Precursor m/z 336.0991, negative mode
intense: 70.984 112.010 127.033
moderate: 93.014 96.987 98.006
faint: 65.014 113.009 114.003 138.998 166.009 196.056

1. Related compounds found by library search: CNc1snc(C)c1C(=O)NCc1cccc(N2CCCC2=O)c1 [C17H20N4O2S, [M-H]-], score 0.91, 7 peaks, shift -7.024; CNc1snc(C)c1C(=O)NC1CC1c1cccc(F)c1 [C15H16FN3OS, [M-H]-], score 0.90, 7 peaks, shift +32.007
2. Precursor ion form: [M-H]-
3. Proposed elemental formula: C16H17F2N3OS
4. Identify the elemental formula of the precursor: C16H16F2N3OS-
5. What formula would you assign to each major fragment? 127.033 C5H7N2S-; 112.010 C4H4N2S-; 93.014 C6H2F-
6. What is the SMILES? CNc1snc(C)c1C(=O)NC1CC(c2ccc(F)cc2F)C1
7. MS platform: Bruker timsTOF Pro 2
8. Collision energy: 60 eV
9. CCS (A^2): 183.2
